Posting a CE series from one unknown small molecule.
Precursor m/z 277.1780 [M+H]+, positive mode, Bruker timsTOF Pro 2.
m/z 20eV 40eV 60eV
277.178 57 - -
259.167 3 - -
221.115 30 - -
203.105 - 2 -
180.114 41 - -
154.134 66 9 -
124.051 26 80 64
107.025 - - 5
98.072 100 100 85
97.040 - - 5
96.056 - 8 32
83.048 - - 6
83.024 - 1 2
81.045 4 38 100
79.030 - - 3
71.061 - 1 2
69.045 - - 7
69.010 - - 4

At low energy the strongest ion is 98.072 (C4H8N3+), but at high energy 81.045 (C4H5N2+) outgrows it.
1. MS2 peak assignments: 221.115 C9H13N6O+, 180.114 C9H14N3O+, 154.134 C8H16N3+, 124.051 C5H6N3O+, 98.072 C4H8N3+, 96.056 C4H6N3+, 81.045 C4H5N2+
2. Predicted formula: C13H20N6O
3. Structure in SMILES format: CCC(C)n1ncc(NC(=O)Nc2cc(C)n[nH]2)c1C
